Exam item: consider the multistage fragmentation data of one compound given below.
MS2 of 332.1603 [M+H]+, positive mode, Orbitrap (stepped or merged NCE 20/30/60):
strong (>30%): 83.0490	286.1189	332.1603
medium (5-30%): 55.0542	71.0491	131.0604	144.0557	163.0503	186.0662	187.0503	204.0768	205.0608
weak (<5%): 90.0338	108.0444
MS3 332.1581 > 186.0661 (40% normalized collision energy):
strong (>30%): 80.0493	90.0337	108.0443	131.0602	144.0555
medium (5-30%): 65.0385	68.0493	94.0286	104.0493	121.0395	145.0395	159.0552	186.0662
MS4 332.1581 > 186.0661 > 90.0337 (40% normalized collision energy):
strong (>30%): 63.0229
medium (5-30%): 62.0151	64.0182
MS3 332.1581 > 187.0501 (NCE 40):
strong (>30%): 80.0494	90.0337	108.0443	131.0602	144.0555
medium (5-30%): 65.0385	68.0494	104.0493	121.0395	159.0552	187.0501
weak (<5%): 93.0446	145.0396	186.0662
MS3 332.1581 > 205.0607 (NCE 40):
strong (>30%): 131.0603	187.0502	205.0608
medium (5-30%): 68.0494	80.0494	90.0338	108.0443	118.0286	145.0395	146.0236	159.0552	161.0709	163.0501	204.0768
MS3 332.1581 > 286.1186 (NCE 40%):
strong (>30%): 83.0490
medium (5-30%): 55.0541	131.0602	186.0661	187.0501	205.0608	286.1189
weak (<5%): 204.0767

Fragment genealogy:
C17H22N3O4+ -(C7H14O3)-> C10H8N3O+ -(C4H4N2O)-> C6H4N+
C17H22N3O4+ -(C7H15NO2)-> C10H7N2O2+
C17H22N3O4+ -(C2H6O)-> C15H16N3O3+
- Elemental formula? C17H21N3O4
- Connectivity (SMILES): CCOC1COCCC1NC(=O)c1cccn2c(=O)cc(C)nc12
